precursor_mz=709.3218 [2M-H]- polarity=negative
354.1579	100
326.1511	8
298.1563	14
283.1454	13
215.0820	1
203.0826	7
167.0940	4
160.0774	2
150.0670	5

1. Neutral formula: C18H21N5O3
2. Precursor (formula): C36H41N10O6-
3. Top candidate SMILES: CC1(C)C(=O)Nc2ccc(C(=O)N3CCCCC3c3nc(=O)[nH][nH]3)cc21
4. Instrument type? Bruker timsTOF Pro 2
5. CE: 60 eV
6. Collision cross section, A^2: 260.1
